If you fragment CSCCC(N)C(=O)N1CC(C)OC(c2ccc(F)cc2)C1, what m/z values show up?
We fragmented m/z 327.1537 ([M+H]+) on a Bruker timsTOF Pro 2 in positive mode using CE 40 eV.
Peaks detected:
strong: [196.1139 [C11H15FNO+]	178.1032 [C11H13FN+]	123.0610 [C8H8F+]	104.0530 [C4H10NS+]]
medium: [279.1530 [C15H23N2OS+]	138.0725 [C8H9FN+]	136.0570 [C8H7FN+]	86.0601 [C4H8NO+]]
CCS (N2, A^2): 177.2
